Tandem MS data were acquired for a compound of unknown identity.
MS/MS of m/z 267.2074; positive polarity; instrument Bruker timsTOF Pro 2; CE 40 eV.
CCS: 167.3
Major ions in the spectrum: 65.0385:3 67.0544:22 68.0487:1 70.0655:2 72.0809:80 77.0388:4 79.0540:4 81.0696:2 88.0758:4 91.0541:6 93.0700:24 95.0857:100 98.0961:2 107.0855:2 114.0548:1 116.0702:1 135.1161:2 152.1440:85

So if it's [M+H]+, the molecule itself is 267.2074 - 1.0073 = 266.2001 Da.
The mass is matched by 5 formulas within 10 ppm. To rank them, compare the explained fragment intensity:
C15H26N2O2 +2.6 ppm, 100%
C8H23FN8O +8.4 ppm, 26%
C8H26N8S 0.0 ppm, 25%
C12H27FN2O3 -1.7 ppm, 24%
C10H27ClN6 +5.8 ppm, 24%
The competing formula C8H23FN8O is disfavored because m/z 152.1440, explained by C15H26N2O2 as C10H18N+, is not a subformula ion of it.
The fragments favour C15H26N2O2 (+2.6 ppm; RDBE 4).
Identify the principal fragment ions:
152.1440 C10H18N+, loss of C5H9NO2
95.0857 C7H11+, loss of C8H16N2O2
93.0700 C7H9+, loss of C8H18N2O2
72.0809 C4H10N+, loss of C11H17NO2
67.0544 C5H7+, loss of C10H20N2O2
Which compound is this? 2-{[(cyclohex-3-en-1-yl)methyl]amino}-1-(morpholin-4-yl)butan-1-one, C15H26N2O2, SMILES C1(CNC(CC)C(=O)N2CCOCC2)CC=CCC1.
